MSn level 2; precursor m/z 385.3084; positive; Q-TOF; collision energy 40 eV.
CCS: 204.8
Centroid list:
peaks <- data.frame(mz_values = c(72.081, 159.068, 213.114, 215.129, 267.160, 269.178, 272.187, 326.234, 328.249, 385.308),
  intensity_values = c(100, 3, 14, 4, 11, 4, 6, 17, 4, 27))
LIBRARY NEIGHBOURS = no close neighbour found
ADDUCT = [M+H]+
CANDIDATE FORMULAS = C21H41ClN4 (-2.2 ppm), C22H36N6 (+2.5 ppm), C26H40O2 (-4.4 ppm), C19H40N6S (-6.2 ppm); 11 CHNOPSFCl formulas within 10 ppm
FORMULA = C22H36N6
PRECURSOR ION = C22H37N6+
FRAGMENTS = 326.234 C19H28N5+; 272.187 C15H22N5+; 267.160 C16H19N4+; 213.114 C12H13N4+; 72.081 C4H10N+
RDBE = 8
SMILES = CCN(C)CC1CCN(c2ccc(C#N)c(N3CCC(CN(C)CC)C3)n2)C1
